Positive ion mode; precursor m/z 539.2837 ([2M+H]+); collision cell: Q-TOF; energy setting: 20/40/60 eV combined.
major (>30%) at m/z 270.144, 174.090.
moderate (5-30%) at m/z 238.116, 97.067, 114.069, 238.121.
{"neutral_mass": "269.1376", "precursor_ion": "C24H39N6O8+", "fragments": "270.144 C12H20N3O4+", "formula": "C12H19N3O4", "rdbe": "5", "groups": "amide; methoxy", "smiles": "COCc1nn(CCNC(=O)C2CCCC2)c(=O)o1", "name": "N-{2-[5-(methoxymethyl)-2-oxo-2,3-dihydro-1,3,4-oxadiazol-3-yl]ethyl}cyclopentanecarboxamide"}
